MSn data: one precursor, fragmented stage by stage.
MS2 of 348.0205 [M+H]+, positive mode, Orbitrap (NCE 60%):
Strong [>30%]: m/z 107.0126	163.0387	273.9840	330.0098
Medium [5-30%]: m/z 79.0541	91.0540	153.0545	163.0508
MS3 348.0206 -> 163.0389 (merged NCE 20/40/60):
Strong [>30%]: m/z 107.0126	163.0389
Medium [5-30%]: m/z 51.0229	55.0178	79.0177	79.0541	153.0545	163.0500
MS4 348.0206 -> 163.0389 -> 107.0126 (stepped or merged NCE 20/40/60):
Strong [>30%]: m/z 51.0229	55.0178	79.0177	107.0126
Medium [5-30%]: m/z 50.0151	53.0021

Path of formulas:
C15H11ClN3O3S+ -(C6H4ClN3S)-> C9H7O3+ -(C3H4O)-> C6H3O2+
Q: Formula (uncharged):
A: C15H10ClN3O3S
Q: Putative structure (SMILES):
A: O=C(Nc1c(Cl)ccc2nsnc12)c1ccc2c(c1)OCCO2
